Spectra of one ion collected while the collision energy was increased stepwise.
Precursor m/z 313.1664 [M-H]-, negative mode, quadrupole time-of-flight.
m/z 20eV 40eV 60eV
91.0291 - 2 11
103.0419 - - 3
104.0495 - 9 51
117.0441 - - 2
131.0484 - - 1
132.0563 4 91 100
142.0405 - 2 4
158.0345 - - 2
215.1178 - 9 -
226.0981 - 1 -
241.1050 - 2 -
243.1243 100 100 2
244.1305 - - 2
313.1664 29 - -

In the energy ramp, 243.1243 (C13H15N4O-) starts as the base peak and 132.0563 (C7H6N3-) ends as it.
Q: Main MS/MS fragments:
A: 243.1243 C13H15N4O-, 132.0563 C7H6N3-, 104.0495 C7H6N-
Q: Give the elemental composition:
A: C17H22N4O2
Q: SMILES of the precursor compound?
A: CCCC(=O)N1CCCCC1C(=O)Nc1ccc2c[nH]nc2c1
Q: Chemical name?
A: 1-butanoyl-N-(2H-indazol-6-yl)piperidine-2-carboxamide
